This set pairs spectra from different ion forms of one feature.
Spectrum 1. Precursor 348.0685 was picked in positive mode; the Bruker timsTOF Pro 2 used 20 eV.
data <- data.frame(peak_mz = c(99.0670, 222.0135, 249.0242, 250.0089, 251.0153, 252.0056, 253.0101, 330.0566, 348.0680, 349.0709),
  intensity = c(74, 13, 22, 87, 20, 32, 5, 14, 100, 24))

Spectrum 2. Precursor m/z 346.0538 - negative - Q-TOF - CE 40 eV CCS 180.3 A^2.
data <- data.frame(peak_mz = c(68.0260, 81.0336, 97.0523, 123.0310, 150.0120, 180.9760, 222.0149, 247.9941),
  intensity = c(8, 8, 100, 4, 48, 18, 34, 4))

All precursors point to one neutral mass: 347.0612 from 348.0685 as [M+H]+; 347.0611 from 346.0538 as [M-H]-.
Formula	C15H14ClN5OS
Fragments	from the [M-H]- precursor, 247.9941 C12H7ClNOS-, 222.0149 C11H9ClNS-, 123.0310 C4H3N4O-, 97.0523 C3H5N4-, 68.0260 C2H2N3-
Name	2-{2-[(3-chlorophenyl)methyl]-1,3-thiazol-4-yl}-N-[(4H-1,2,4-triazol-3-yl)methyl]acetamide
Smiles	O=C(Cc1csc(Cc2cccc(Cl)c2)n1)NCc1nnc[nH]1
